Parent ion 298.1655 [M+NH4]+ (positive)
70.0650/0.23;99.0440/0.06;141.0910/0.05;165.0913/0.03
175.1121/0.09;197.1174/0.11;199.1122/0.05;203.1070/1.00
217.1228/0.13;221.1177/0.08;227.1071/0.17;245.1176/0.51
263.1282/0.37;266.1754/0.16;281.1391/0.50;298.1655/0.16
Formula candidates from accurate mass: C8H20N6O3S (-0.3 ppm), C12H21FO6 (-1.9 ppm), C15H20O5 (+2.1 ppm), C13H22F2O2S (+2.9 ppm), C8H18ClFN8 (-3.7 ppm); 10 CHNOPSFCl formulas within 5 ppm
Based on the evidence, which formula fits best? C15H20O5
Name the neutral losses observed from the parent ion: H3N (ammonia from the adduct) to 281.1391
What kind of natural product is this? Terpenoids > Sesquiterpenoids > Guaiane sesquiterpenoids
Propose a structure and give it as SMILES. C=C1C(=O)OC2C1CCC(C)C1(CCC(=O)O1)C2(C)O
Has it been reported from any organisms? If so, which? Ambrosia tenuifolia, Ambrosia confertiflora and others
MS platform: Orbitrap ID-X
Which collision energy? NCE 20
